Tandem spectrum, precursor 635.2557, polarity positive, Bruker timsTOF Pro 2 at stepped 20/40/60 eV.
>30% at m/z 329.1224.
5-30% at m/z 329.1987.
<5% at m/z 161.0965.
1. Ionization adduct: [2M+Na]+
2. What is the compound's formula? C14H18N4O4
3. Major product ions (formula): 329.1224 C14H18N4NaO4+
4. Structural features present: amide, alcohol, furan
5. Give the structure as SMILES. Cc1occc1CN(C)C(=O)c1cn(C2COCC2O)nn1
